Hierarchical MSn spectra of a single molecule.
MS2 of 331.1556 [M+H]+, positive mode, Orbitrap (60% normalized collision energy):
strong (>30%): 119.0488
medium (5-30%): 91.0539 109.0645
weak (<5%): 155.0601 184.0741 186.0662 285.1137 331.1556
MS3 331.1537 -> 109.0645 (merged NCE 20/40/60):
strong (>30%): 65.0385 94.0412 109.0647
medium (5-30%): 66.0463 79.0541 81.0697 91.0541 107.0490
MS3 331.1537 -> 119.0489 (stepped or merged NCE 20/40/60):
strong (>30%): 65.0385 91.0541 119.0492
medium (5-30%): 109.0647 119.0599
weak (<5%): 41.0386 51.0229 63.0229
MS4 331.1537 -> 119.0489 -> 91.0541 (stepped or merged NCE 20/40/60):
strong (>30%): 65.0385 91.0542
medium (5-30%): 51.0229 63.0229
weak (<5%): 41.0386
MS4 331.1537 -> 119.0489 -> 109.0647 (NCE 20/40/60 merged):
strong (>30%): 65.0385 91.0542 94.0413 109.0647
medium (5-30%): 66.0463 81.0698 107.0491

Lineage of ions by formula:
C20H19N4O+ -(C12H12N4)-> C8H7O+ -(CO)-> C7H7+
1. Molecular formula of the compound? C20H18N4O
2. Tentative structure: CCn1nc(NC(=O)c2ccc(C)cc2)c2cc3ccccc3nc21
3. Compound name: N-(1-ethylpyrazolo[3,4-b]quinolin-3-yl)-4-methylbenzamide
